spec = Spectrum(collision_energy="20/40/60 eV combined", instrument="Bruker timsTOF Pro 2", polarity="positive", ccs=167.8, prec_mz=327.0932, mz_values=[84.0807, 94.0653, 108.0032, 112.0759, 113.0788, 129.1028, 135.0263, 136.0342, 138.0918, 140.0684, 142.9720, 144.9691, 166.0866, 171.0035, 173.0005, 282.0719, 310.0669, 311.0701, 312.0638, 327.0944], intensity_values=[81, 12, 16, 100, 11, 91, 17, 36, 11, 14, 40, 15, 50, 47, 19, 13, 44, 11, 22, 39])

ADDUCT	[M+H]+
PRECURSOR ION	C15H20ClN2O2S+
FORMULA	C15H19ClN2O2S
RDBE	7
GROUPS	amide; thioether; benzene ring; piperidine; aryl chloride
SMILES	CC(Sc1cccc(Cl)c1)C(=O)N1CCCC(C(N)=O)C1
